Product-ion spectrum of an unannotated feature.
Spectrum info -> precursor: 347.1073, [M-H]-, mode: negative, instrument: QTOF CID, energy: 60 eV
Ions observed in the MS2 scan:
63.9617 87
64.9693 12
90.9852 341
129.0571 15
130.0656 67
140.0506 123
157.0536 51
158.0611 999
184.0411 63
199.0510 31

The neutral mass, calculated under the [M-H]- assumption, is 347.1073 + 1.0073 = 348.1146 Da.
Got 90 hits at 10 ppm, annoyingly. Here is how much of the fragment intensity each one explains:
C9H22ClFN6O3S -0.3 ppm, 96%
C17H20N2O4S +0.6 ppm, 100%
C16H18FN4O2P -1.6 ppm, 95%
C9H24N4O6S2 +2.4 ppm, 96%
C11H21N6O3PS +3.5 ppm, 95%
The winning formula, C17H20N2O4S, shows a +0.6 ppm deviation and RDBE 9.
Subformula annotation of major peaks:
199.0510 C11H7N2O2-, loss of C6H12O2S
184.0411 C11H6NO2-, loss of C6H13NO2S
158.0611 C10H8NO-, loss of C7H11NO3S
140.0506 C10H6N-, loss of C7H13NO4S
130.0656 C9H8N-, loss of C8H11NO4S
90.9852 C2H3O2S-, loss of C15H16N2O2
63.9617 O2S-, loss of C17H19N2O2
Bond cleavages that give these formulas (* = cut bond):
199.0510 *N(*)C(=O)c1c(O)nc2ccccc2c1C
184.0411 *C(=O)c1c(O)nc2ccccc2c1C
158.0611 *c1c(O)nc2ccccc2c1C
140.0506 *c1nc2ccccc2c(C)c1*
Record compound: 4-(2-hydroxy-4-methylquinoline-3-carbonyl)-7-methyl-1lambda6,4-thiazepane-1,1-dione [C17H20N2O4S] Cc1c(C(=O)N2CCC(C)S(=O)(=O)CC2)c(O)nc2ccccc12
